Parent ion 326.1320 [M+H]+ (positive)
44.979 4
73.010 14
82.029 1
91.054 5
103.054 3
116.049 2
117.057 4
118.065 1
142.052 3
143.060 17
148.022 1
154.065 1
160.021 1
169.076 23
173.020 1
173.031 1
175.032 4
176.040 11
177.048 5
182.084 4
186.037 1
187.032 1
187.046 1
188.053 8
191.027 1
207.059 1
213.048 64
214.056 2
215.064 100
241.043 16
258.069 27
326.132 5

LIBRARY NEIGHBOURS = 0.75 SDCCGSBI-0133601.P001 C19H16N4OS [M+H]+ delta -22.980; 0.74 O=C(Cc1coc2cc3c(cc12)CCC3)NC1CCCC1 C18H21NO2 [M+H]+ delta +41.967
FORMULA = C18H19N3OS
FRAGMENTS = 258.069 C13H12N3OS+; 241.043 C13H9N2OS+; 215.064 C12H11N2S+; 213.048 C12H9N2S+
GROUPS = amide, benzene ring, imidazole, thiazole
SMILES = Cc1c(C(=O)NC2CCCC2)sc2nc(-c3ccccc3)cn12
INSTRUMENT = Orbitrap ID-X
COLLISION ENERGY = 60% (normalized)
